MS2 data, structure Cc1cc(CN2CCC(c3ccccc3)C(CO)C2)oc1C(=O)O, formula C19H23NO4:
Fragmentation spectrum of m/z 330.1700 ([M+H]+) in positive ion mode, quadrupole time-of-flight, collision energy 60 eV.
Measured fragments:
65.0393 / 13 (C5H5+); 67.0552 / 3 (C5H7+); 71.0139 / 5; 83.0500 / 52 (C5H7O+);
91.0554 / 3 (C7H7+); 93.0342 / 76 (C6H5O+); 95.0497 / 8 (C6H7O+); 111.0446 / 91 (C6H7O2+);
139.0395 / 100 (C7H7O3+)
